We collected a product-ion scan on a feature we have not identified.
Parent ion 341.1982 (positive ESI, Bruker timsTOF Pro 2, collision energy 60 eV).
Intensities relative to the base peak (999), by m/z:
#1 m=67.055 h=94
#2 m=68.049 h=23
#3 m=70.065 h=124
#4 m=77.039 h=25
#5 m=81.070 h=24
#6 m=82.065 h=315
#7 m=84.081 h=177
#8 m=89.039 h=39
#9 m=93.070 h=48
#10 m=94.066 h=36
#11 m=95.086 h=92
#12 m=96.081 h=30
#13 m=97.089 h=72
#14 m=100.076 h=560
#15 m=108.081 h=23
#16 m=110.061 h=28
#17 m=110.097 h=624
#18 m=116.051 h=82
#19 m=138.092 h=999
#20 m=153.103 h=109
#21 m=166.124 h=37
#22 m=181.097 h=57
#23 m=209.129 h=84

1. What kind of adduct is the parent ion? [M+H]+
2. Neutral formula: C19H24N4O2
3. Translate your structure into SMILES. N#Cc1cccc(CNC(=O)N2CCC(N3CCCCC3=O)CC2)c1
4. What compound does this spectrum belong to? N-[(3-cyanophenyl)methyl]-2-oxo-[1,4'-bipiperidine]-1'-carboxamide
